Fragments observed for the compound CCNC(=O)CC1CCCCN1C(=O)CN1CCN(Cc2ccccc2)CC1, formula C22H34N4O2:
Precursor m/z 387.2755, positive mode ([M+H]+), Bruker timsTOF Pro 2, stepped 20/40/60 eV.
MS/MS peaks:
big peaks (above 30% of base peak): 91.054 [C7H7+],189.139 [C12H17N2+],387.276 [C22H35N4O2+] | mid-size peaks (5-30%): 70.065 [C4H8N+],98.084 [C5H10N2+],146.097 [C10H12N+] | small peaks (below 5%): 97.076 [C5H9N2+],105.070 [C8H9+]
Collision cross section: 202.5
